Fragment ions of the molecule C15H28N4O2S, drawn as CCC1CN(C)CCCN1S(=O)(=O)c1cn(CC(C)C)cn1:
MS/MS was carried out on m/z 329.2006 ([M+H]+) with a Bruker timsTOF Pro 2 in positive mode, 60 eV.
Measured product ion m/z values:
70.066:180 72.082:629 84.081:465 96.082:197 98.097:366 130.992:881 187.055:999 188.052:226
